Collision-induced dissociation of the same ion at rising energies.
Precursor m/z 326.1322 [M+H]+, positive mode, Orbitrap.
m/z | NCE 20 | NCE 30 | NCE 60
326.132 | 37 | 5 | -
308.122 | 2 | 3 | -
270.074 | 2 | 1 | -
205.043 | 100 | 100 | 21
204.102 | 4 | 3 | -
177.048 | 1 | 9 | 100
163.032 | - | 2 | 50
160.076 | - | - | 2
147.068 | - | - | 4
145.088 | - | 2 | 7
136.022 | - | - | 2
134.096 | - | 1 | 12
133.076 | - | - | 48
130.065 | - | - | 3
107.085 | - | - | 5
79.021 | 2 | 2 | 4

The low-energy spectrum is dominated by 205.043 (C10H9N2OS+), the high-energy spectrum by 177.048 (C9H9N2S+).
Which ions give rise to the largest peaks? 205.043 C10H9N2OS+; 177.048 C9H9N2S+; 163.032 C8H7N2S+; 134.096 C9H12N+; 133.076 C8H9N2+
Give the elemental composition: C18H19N3OS
Q: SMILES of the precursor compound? Cc1ccc2nc(SCC(=O)Nc3ccc(C)c(C)c3)[nH]c2c1
What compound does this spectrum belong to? N-(3,4-dimethylphenyl)-2-[(5-methyl-1H-benzimidazol-2-yl)sulfanyl]acetamide
